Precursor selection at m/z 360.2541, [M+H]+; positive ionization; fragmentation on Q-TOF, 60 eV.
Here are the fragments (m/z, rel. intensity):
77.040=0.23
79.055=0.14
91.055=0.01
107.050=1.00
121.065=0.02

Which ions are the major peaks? 107.050 C7H7O+; 79.055 C6H7+; 77.040 C6H5+
Interpret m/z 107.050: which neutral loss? C15H27NO2
Elemental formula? C22H33NO3
Number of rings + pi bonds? 7
Substructure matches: alcohol, tertiary amine, benzene ring, pyrrolidine
Tentative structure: CC1(O)CCOCC1C1CCCN1Cc1ccccc1OC1CCCC1
